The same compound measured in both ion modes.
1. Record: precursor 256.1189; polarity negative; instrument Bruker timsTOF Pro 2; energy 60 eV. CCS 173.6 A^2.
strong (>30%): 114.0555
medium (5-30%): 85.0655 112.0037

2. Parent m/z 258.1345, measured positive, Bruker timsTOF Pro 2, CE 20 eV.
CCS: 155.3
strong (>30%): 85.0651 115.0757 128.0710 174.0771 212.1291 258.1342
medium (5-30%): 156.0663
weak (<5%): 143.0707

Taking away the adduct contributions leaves 257.1262 from 256.1189 as [M-H]-, 257.1272 from 258.1345 as [M+H]+.
1. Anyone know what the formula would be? C12H19NO5
2. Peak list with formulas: from the [M-H]- precursor, 114.0555 C5H8NO2-; 112.0037 C4H2NO3-; 85.0655 C5H9O-
3. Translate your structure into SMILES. O=C(O)C1CCCN1C(=O)COCC1CCCO1
